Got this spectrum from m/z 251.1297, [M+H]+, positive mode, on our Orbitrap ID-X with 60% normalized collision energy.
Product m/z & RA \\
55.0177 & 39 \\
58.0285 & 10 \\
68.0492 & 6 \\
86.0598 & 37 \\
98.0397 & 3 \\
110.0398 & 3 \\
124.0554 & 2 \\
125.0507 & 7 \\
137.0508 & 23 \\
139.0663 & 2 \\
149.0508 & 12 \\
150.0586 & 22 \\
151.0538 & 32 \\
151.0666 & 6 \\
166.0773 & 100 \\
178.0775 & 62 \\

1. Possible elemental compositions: C12H23FS2 (-0.4 ppm), C12H15FN4O (-2.3 ppm), C7H15F5N4 (+2.9 ppm), C11H19FO5 (+3.1 ppm); 6 CHNOPSFCl formulas within 5 ppm
2. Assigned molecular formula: C12H15FN4O
3. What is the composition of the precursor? C12H16FN4O+
4. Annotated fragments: 178.0775 C9H9FN3+; 166.0773 C8H9FN3+; 55.0177 C3H3O+
5. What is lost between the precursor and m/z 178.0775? C3H7NO
6. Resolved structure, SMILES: CNC(=O)CCNc1nc2ccc(F)cc2n1C
